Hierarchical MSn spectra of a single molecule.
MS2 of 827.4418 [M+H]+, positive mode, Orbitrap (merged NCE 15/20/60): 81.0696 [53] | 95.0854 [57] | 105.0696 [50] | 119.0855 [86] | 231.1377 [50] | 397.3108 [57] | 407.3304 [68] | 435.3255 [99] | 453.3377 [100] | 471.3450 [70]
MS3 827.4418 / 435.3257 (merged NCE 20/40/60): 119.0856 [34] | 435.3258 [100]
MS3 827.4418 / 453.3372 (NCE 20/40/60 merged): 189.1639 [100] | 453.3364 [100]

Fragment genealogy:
C42H67O16+, minus C12H24O14 gives C30H43O2+
C42H67O16+, minus C12H22O13 gives C30H45O3+
formula: C42H66O16
smiles: CC1(C)CCC2(C(=O)OC3OC(CO)C(O)C(O)C3O)CCC3(C)C(=CCC4C5(C)CCC(OC6OC(C(=O)O)C(O)C(O)C6O)C(CO)(CO)C5CCC43C)C2C1
name: Hexopyranose, 1-O-[(3beta,5xi,9xi)-3-(hexopyranuronosyloxy)-23,24-dihydroxy-28-oxoolean-12-en-28-yl]-
